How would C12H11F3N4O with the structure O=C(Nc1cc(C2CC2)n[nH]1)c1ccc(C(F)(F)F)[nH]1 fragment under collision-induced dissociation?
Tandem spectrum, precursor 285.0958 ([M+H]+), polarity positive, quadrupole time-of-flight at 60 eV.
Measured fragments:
m/z (Th), RelativeIntensity
142.011, 999
114.015, 926
122.035, 605
96.056, 306
124.087, 205
83.048, 200
80.050, 188
162.016, 182
77.039, 174
110.035, 93
247.079, 75
141.027, 73
107.061, 69
64.019, 68
69.009, 68
94.009, 60
84.056, 55
67.030, 53
82.053, 46
95.061, 42
